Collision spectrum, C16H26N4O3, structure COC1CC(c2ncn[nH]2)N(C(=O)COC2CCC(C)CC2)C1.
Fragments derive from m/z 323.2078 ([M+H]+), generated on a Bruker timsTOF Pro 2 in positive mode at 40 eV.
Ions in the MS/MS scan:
30-100%: m/z 120.057; 132.066; 137.083; 169.109
5-30%: m/z 70.041; 74.060; 100.076; 209.104
Ion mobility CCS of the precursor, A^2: 180.8
